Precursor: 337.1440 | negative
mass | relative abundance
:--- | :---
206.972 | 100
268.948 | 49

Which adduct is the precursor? [M+Cl]-. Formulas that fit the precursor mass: C16H22N4O2 (+1.1 ppm), C9H22N10S (-1.2 ppm), C11H25F3N4S (-2.0 ppm), C11H23ClN8 (+3.9 ppm); 10 CHNOPSFCl formulas within 5 ppm. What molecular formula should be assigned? C16H22N4O2. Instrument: Orbitrap ID-X. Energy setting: 15% (normalized).
